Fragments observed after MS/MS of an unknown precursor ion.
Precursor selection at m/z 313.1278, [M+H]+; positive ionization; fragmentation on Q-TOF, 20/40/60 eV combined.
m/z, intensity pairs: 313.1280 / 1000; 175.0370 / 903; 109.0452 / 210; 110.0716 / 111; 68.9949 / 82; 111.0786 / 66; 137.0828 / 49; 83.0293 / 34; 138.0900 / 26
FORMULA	C14H15F3N4O
NAME	3-methyl-7-{[4-(trifluoromethoxy)phenyl]methyl}-5H,6H,7H,8H-[1,2,4]triazolo[4,3-a]pyrazine
SMILES	c1(C)nnc2n1CCN(Cc1ccc(OC(F)(F)F)cc1)C2
